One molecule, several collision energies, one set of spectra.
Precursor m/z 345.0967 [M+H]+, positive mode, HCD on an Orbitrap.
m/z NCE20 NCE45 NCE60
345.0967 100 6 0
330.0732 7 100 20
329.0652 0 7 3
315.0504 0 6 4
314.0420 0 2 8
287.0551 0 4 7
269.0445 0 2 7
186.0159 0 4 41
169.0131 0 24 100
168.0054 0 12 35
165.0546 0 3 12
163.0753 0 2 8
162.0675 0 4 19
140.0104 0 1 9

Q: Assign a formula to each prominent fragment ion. 330.0732 C17H14O7+; 165.0546 C9H9O3+
Empirical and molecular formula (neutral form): C18H16O7
Candidate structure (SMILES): COc1ccc(-c2cc(=O)c3c(O)c(OC)c(O)cc3o2)cc1OC
Compound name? Eupatilin
Family-level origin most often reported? Asteraceae
